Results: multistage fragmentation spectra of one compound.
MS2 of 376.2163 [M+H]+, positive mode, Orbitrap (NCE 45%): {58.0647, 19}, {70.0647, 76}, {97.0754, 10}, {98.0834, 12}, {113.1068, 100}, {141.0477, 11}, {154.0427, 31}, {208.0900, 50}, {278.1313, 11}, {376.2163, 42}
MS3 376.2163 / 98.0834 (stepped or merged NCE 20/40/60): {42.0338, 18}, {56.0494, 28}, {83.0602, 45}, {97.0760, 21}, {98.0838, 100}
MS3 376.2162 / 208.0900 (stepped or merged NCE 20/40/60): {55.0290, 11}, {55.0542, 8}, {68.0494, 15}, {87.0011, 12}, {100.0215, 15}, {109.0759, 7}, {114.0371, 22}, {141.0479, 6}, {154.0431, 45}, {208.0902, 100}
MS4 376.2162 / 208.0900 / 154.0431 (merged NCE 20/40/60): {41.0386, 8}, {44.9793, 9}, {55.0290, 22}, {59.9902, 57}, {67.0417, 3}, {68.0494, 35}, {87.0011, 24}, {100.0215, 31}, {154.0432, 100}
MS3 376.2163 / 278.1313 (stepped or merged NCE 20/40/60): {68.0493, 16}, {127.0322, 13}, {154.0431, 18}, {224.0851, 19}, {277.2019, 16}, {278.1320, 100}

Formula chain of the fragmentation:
C19H30N5OS+, minus C14H20N3OS gives C5H10N2+
C19H30N5OS+, minus C9H16N2O gives C10H14N3S+, minus C4H6 gives C6H8N3S+
C19H30N5OS+, minus C5H10N2 gives C14H20N3OS+
Composition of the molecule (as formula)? C19H29N5OS. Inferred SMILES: CN1CCN(CC#CCOC2CCN(c3nc(C4CC4)ns3)CC2)CC1.
